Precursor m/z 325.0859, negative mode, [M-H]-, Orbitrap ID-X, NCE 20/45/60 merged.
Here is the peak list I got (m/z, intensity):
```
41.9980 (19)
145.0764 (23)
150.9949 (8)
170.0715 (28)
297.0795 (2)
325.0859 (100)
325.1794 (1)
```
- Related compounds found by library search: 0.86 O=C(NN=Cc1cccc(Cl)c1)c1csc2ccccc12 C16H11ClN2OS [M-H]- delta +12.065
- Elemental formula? C17H15ClN4O
- Parent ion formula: C17H14ClN4O-
- What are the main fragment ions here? 170.0715 C10H8N3-; 145.0764 C9H9N2-; 41.9980 CNO-
- functional_groups: amide, benzene ring, pyridine, imidazole, aryl chloride
- Record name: N'-(3-chlorobenzylidene)-2,6-dimethylimidazo[1,2-a]pyridine-3-carbohydrazide
- Putative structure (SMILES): Cc1ccc2nc(C)c(C(=O)NN=Cc3cccc(Cl)c3)n2c1
